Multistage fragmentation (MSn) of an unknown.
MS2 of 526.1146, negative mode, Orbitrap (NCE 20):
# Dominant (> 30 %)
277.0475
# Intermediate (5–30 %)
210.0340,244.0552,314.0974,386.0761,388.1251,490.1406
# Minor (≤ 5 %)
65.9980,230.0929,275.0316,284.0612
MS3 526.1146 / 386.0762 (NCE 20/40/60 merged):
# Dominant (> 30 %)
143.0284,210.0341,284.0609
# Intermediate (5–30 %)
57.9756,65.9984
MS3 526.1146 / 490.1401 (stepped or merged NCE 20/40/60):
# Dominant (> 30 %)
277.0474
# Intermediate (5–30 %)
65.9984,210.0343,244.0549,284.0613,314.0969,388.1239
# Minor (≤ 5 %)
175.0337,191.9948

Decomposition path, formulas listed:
C25H25ClN5O2S2-, minus ClH gives C25H24N5O2S2-
1. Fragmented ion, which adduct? [M+Cl]-
2. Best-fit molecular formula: C25H25N5O2S2
3. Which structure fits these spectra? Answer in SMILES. CCC(Sc1nc(=O)cc(N)n1CCc1ccccc1)C(=O)Nc1nc(-c2ccccc2)cs1
